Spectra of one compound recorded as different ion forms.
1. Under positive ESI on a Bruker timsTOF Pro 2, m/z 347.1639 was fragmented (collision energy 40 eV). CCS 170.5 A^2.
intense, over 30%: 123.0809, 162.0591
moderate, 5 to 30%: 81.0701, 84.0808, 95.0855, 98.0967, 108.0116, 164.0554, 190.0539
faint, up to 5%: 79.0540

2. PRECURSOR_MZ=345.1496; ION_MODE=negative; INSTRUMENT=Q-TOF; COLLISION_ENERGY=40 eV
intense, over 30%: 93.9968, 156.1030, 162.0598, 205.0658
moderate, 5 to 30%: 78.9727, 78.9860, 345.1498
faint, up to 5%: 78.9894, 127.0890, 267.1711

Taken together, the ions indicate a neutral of 346.1566 from 347.1639 as [M+H]+, 346.1569 from 345.1496 as [M-H]-.
Q: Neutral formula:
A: C15H26N2O5S
Q: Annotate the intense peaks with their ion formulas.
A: from the [M+H]+ precursor, 162.0591 C6H12NO2S+, 123.0809 C8H11O+, 108.0116 C2H6NO2S+, 98.0967 C6H12N+, 84.0808 C5H10N+
Q: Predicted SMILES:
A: CS(=O)(=O)N1CCC(C(=O)NC2(CC(=O)O)CCCCC2)CC1
